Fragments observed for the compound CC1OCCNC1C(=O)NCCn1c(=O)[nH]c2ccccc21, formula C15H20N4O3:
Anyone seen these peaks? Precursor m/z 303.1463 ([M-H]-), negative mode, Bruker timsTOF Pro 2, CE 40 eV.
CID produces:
strong (>30%): 133.041
medium (5-30%): 159.057 176.083
weak (<5%): 117.045
